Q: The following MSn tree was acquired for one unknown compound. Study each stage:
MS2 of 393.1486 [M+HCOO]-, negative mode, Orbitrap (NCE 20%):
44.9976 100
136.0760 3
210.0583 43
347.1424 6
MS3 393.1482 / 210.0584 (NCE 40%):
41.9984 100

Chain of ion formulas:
C19H25N2O5S-, minus C9H13NO3 gives C10H12NO2S-
Formula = C18H24N2O3S
Smiles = CCOc1ccccc1NC(=O)NCCC(CCO)c1cccs1
